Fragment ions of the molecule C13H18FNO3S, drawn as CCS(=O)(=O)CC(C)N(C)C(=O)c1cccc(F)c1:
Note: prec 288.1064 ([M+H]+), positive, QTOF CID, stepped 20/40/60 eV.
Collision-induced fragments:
abundant (30-100%): [123.025 [C7H4FO+],95.030 [C6H4F+]]
less abundant (5-30%): [194.098 [C11H13FNO+],288.107 [C13H19FNO3S+],75.024]
low abundance (0-5%): [74.016]
